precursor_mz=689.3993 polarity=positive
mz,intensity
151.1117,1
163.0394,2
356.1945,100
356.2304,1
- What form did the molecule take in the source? [2M+Na]+
- Determine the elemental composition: C18H27N3O3
- Number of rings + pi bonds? 7
- Give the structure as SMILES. Cc1noc(C2C(C)OCCN2C(=O)C=C2CCC(C)(C)CC2)n1
- Instrument: Bruker timsTOF Pro 2
- Which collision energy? 60 eV
- CCS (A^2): 263.6
